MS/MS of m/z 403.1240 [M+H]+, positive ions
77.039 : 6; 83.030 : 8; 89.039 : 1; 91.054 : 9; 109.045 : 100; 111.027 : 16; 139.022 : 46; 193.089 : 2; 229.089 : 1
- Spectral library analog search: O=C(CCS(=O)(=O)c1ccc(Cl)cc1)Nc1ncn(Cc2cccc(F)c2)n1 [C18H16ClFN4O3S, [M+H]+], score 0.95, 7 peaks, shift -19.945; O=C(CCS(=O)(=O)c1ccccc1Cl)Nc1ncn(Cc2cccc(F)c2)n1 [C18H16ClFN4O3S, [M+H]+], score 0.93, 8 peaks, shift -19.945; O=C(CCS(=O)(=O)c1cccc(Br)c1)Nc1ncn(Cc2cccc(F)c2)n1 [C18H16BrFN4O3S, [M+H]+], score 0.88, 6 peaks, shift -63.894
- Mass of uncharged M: 402.1162
- Formulas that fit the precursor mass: C19H19FN4O3S (+1.3 ppm), C10H20ClFN8O6 (-2.8 ppm), C26H20ClFO (-4.8 ppm), C19H14N8O3 (-5.4 ppm); 179 CHNOPSFCl formulas within 10 ppm
- Formula: C19H19FN4O3S
- What's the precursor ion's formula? C19H20FN4O3S+
- Main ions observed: 139.022 C7H7OS+, 111.027 C6H7S+, 109.045 C7H6F+, 91.054 C7H7+, 77.039 C6H5+
- Functional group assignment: amide, sulfone, benzene ring, aryl fluoride
- SMILES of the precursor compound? Cc1ccc(S(=O)(=O)CCC(=O)Nc2ncn(Cc3cccc(F)c3)n2)cc1
- Instrument: Bruker timsTOF Pro 2
- Energy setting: 60 eV
- Collision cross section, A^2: 200.1
